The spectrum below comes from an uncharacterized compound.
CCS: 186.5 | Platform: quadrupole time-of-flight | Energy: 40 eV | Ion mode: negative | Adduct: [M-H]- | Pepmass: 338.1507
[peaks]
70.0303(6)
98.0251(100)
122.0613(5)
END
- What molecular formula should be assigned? C19H21N3O3
- Assigned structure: C1C(C(=O)NCc2c(C)cc(C)[nH]c2=O)CC(=O)N1c1ccccc1
